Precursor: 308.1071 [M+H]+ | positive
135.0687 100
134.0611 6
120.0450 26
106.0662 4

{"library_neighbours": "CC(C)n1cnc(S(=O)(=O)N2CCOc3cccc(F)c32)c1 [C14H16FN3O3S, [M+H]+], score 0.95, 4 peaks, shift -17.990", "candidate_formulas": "C14H17N3O3S (+2.5 ppm), C11H16ClF2N5O (-4.3 ppm), C10H21F3NO2PS (+5.1 ppm); 45 CHNOPSFCl formulas within 10 ppm", "formula": "C14H17N3O3S", "smiles": "CC(C)n1cnc(S(=O)(=O)N2CCOc3ccccc32)c1", "instrument": "Bruker timsTOF Pro 2", "collision_energy": "40 eV", "ccs": "165.5"}
